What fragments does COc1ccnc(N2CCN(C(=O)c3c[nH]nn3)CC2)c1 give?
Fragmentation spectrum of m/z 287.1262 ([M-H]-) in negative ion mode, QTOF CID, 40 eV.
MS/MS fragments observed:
strong (>30%): 108.0335 123.0562 [C6H7N2O-] 192.1141 [C10H14N3O-]
medium (5-30%): 107.0269 [C5H3N2O-] 109.0413 [C5H5N2O-] 137.0469 [C5H5N4O-] 147.0557 [C8H7N2O-] 287.1260 [C13H15N6O2-]
weak (<5%): 135.0566 [C7H7N2O-] 149.0720 [C8H9N2O-] 160.0490
Collision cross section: 174.8
